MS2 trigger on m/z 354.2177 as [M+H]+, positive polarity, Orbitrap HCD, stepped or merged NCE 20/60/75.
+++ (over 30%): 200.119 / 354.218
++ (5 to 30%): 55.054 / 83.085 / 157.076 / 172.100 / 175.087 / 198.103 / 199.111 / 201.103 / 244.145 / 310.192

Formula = C21H27N3O2
Smiles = Cc1cc(N2CCOCC2)nc2ccc(NC(=O)C3CCCCC3)cc12
